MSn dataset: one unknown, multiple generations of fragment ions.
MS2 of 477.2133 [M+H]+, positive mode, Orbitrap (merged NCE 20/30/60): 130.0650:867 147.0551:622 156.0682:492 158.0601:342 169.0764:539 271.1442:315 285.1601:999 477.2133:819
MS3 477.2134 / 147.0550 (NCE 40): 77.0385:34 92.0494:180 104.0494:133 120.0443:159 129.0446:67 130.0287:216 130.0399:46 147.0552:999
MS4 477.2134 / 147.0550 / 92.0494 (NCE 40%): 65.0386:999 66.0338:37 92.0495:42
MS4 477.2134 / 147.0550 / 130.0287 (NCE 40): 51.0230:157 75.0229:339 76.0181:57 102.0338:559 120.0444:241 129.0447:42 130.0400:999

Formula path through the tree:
C26H29N4O5+, minus C18H22N2O4 gives C8H7N2O+, minus C2HNO gives C6H6N+
C26H29N4O5+, minus C18H22N2O4 gives C8H7N2O+, minus H3N gives C8H4NO+
What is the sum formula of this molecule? C26H28N4O5
Structure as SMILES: COC(=O)C(CC1(O)c2ccccc2N2C(=O)C(CC(C)C)NC21)n1cnc2ccccc2c1=O
